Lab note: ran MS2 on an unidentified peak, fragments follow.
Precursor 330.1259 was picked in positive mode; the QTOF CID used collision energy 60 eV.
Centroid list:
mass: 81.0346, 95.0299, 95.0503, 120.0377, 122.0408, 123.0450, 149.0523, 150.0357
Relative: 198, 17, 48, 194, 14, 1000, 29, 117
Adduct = [M+H]+
Precursor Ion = C17H17FN3O3+
Formula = C17H16FN3O3
Rdbe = 11
Smiles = Cc1cc(C(=O)NC(c2noc(C)n2)c2ccccc2F)c(C)o1
